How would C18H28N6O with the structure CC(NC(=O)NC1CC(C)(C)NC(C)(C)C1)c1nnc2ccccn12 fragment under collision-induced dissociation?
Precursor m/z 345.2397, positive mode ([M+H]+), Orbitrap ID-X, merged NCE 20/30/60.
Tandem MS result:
mz,intensity,formula
58.0650,28,C3H8N+
84.0805,9,C5H10N+
93.0444,12,C5H5N2+
94.0284,10,C5H4NO+
120.0554,24,C6H6N3+
136.0757,25,C8H10NO+
140.1435,6,C9H18N+
146.0711,100,C8H8N3+
152.0706,12,
157.1698,14,C9H21N2+
163.0978,51,C8H11N4+
183.1492,29,C10H19N2O+
189.0771,39,C9H9N4O+
345.2395,8,C18H29N6O+
